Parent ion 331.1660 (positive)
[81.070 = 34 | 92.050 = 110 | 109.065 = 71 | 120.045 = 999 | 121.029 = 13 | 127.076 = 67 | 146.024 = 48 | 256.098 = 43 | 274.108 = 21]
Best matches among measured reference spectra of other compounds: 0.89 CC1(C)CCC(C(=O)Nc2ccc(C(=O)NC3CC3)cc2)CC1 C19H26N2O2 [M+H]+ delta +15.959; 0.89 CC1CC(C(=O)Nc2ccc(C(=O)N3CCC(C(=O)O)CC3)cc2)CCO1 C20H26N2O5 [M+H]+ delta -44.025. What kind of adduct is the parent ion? [M+H]+. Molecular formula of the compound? C18H22N2O4. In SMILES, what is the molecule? O=C(CC1(C(=O)O)CCCC1)Nc1ccc(C(=O)NC2CC2)cc1. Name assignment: 1-({[4-(cyclopropylcarbamoyl)phenyl]carbamoyl}methyl)cyclopentane-1-carboxylic acid. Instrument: Bruker timsTOF Pro 2. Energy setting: 40 eV. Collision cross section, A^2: 187.1.
